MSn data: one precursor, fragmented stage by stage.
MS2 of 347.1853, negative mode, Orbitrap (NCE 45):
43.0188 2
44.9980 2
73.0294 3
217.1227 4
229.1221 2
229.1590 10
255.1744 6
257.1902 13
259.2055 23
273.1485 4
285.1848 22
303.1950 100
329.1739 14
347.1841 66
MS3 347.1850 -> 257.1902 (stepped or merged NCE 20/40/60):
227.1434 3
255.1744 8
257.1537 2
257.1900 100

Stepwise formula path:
C20H27O5- -(C2H2O4)-> C18H25O-
Q: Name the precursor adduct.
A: [M-H]-
Q: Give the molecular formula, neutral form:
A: C20H28O5
Q: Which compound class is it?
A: Prenol lipids / Diterpenoids
Q: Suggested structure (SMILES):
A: C=C1CC23CC1CCC2C1(C)CCC(O)C(C)(C(=O)O)C1C3C(=O)O
Q: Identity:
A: Gibberellin A14
Q: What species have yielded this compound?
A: Gibberella fujikuroi, Fusarium fujikuroi
